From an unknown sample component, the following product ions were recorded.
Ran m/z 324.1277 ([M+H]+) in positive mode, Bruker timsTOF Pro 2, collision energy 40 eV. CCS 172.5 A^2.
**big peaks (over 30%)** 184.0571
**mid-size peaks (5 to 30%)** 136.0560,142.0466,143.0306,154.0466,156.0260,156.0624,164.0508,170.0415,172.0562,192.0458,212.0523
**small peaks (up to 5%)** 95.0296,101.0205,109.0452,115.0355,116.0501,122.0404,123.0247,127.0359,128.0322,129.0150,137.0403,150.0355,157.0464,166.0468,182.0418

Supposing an [M+H]+ ion, M works out to 324.1277 - 1.0073 = 323.1204 Da.
Taking C14H15F2N5O2 from the 42 candidates at 10 ppm (+3.2 ppm error, RDBE 9).
Product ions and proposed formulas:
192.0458 C10H7FNO2+, loss of C4H9FN4
184.0571 C9H8F2NO+, loss of C5H8N4O
170.0415 C8H6F2NO+, loss of C6H10N4O
164.0508 C9H7FNO+, loss of C5H9FN4O
156.0624 C8H8F2N+, loss of C6H8N4O2
156.0260 C7H4F2NO+, loss of C7H12N4O
154.0466 C8H6F2N+, loss of C6H10N4O2
142.0466 C7H6F2N+, loss of C7H10N4O2
136.0560 C8H7FN+, loss of C6H9FN4O2
Pieces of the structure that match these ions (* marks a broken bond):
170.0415 *N1CCOc2c(F)ccc(F)c21
Solution: 1-(5,8-difluoro-3,4-dihydro-2H-1,4-benzoxazin-4-yl)-2-[5-(propan-2-yl)-1H-1,2,3,4-tetrazol-1-yl]ethan-1-one (C14H15F2N5O2), SMILES C1COc2c(F)ccc(F)c2N1C(=O)Cn1nnnc1C(C)C.
